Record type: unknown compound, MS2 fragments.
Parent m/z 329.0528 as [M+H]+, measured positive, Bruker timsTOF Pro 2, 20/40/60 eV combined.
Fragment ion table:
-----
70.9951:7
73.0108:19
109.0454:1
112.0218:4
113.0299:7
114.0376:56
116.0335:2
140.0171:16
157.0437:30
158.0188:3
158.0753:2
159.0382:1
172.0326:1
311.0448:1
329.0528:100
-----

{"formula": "C14H14ClFN2O2S", "smiles": "Cc1nc(C)c(C(=O)NC(CO)c2ccc(Cl)c(F)c2)s1"}
